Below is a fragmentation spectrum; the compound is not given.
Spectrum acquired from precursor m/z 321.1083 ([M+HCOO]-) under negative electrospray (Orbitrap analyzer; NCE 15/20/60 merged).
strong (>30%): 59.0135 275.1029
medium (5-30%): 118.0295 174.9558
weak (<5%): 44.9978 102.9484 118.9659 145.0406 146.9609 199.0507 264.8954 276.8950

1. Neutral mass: 276.1110
2. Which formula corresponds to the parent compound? C14H16N2O4
3. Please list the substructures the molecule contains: amide; alcohol; nitrile; benzene ring
4. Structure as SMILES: CC(=O)N(O)C1c2cc(C#N)ccc2OC(C)(C)C1O
